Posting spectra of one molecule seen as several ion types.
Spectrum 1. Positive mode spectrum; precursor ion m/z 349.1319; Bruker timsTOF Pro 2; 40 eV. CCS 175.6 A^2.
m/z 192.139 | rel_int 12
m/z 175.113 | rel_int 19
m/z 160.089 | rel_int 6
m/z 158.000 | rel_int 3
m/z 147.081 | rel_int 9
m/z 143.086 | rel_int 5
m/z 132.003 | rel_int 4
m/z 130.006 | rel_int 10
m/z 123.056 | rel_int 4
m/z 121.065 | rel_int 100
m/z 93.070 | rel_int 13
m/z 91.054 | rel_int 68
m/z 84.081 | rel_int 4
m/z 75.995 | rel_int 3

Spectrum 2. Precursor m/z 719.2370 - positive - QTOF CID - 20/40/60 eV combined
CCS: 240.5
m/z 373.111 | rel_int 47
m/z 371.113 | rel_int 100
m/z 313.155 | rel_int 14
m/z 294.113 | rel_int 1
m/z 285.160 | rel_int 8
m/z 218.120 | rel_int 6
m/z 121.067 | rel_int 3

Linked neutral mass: 348.1246 from 349.1319 as [M+H]+, 348.1239 from 719.2370 as [2M+Na]+
Formula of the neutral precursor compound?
C18H21ClN2O3
Peak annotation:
from the [M+H]+ precursor, 192.139 C12H18NO+, 175.113 C12H15O+, 121.065 C8H9O+, 93.070 C7H9+, 91.054 C7H7+
Identify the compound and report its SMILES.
COc1ccccc1CC1CCCN1C(=O)Cc1c(C)noc1Cl
Identified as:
2-(5-chloro-3-methyl-1,2-oxazol-4-yl)-1-{2-[(2-methoxyphenyl)methyl]pyrrolidin-1-yl}ethan-1-one
